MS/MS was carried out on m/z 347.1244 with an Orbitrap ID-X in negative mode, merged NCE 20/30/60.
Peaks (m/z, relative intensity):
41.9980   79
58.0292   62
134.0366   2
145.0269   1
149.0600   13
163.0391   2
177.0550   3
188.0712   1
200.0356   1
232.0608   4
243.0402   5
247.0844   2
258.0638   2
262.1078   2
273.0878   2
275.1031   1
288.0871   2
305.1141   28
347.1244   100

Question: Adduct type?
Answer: [M-H]-
Question: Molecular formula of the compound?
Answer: C17H20N2O6
Question: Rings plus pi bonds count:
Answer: 9
Question: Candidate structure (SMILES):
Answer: COC(=O)C1=C(C)NC(=O)N(C(C)=O)C1c1ccc(OC)c(OC)c1
